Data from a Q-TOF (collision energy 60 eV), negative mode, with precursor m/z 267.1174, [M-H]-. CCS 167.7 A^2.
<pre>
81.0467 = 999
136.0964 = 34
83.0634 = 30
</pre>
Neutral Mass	268.1245
Candidate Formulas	C11H14F2N6 (-0.5 ppm), C13H20N2O2S (+0.5 ppm), C11H25O3PS (-5.7 ppm), C12H25ClO2S (-6.3 ppm), C10H19ClF2N4 (-7.3 ppm); 20 CHNOPSFCl formulas within 10 ppm
Formula	C13H20N2O2S
Smiles	CSCC1CCC(C(=O)O)(n2cc(C)cn2)CC1
